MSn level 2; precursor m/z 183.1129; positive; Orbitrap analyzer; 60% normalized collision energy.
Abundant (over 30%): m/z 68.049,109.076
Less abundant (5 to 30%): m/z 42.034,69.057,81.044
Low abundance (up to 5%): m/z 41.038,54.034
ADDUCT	[M+H]+
FORMULA	C9H14N2O2
SMILES	Cc1n[nH]c(C)c1CC(C)C(=O)O
